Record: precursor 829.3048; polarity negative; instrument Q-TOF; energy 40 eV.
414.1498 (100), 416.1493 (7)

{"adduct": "[2M-H]-", "formula": "C21H25N3O4S", "precursor_ion": "C42H49N6O8S2-"}
